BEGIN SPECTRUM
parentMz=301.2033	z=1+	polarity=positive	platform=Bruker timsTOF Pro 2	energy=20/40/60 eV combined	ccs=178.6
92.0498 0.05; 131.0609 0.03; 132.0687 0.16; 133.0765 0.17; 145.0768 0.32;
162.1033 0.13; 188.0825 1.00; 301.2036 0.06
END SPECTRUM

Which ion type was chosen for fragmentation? [M+H]+. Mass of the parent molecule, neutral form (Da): 300.1950. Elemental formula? C17H24N4O. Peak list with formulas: 188.0825 C10H10N3O+; 145.0768 C9H9N2+; 133.0765 C8H9N2+. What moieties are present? urea, benzene ring, imidazole. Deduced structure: CC1CCCCC1NC(=O)NCCc1nc2ccccc2[nH]1.
